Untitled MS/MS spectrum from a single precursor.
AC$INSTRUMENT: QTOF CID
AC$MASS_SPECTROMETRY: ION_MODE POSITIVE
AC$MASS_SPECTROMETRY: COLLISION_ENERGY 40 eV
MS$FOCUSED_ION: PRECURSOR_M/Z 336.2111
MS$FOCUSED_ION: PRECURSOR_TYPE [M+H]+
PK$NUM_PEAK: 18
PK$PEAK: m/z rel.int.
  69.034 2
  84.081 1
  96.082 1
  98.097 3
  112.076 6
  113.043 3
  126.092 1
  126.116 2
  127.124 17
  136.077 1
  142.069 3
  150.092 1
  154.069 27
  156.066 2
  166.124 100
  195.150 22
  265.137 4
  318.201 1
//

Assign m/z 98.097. C6H12N+
Identify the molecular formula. C18H29N3OS
Does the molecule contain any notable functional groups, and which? amide; tertiary amine; piperazine; thiazole
Structure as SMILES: CC1(C)CN(C(=O)C2CC2)CCN1Cc1nc(C(C)(C)C)cs1
